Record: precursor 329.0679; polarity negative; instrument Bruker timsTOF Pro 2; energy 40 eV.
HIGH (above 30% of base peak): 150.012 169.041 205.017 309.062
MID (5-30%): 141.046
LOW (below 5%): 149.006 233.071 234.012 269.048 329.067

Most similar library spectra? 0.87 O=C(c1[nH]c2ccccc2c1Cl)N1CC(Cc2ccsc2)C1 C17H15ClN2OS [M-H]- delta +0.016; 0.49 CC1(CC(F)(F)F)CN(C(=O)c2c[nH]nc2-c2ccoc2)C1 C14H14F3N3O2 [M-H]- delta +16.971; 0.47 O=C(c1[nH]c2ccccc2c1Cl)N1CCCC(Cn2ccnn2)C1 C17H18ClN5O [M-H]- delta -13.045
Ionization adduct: [M-H]-
Formula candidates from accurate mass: C15H14ClF3N2O (+1.5 ppm), C9H16ClFN4O6 (+2.8 ppm), C8H16F5N2O4P (-4.9 ppm); 85 CHNOPSFCl formulas within 10 ppm
Which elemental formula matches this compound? C15H14ClF3N2O
Main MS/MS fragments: 309.062 C15H12ClF2N2O-; 205.017 C10H6ClN2O-; 169.041 C10H5N2O-; 150.012 C8H5ClN-
Enter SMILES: O=C(c1[nH]c2ccccc2c1Cl)N1CC(CCC(F)(F)F)C1
